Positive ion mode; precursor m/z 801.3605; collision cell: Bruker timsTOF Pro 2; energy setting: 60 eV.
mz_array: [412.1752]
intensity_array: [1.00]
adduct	[2M+Na]+
formula	C22H23N5O2
fragments	412.1752 C22H23N5NaO2+
